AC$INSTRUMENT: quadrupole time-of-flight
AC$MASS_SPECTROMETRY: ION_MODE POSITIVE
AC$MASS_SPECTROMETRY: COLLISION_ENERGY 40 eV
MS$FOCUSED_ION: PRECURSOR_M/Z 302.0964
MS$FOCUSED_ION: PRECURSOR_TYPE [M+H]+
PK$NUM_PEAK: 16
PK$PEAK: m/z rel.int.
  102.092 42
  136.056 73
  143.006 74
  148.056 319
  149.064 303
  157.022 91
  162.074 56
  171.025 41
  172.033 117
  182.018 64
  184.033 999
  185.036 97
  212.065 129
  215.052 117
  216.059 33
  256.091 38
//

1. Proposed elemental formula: C14H17ClFNO3
2. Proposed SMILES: CCC(C(=O)O)N1CCOC(c2ccc(F)cc2Cl)C1
